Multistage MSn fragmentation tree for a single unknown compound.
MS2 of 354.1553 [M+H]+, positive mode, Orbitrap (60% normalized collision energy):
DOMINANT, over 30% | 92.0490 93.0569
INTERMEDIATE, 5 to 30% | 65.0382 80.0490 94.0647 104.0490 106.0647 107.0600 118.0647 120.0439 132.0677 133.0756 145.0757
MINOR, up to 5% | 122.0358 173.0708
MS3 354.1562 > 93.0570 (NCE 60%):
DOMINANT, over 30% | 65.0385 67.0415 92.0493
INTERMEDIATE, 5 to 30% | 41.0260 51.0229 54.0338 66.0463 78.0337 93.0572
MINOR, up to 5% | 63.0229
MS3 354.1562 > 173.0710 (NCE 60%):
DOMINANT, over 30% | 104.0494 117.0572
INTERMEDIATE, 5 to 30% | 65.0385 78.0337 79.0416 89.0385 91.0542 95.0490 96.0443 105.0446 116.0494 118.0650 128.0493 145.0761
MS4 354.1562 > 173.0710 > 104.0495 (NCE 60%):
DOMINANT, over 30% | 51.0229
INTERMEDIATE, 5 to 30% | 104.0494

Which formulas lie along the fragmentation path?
C18H20N5O3+ -(C12H13N4O3)-> C6H7N+
{"formula": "C18H19N5O3", "smiles": "COc1cc(NC(=O)c2nnn(Cc3ccncc3)c2C)cc(OC)c1"}
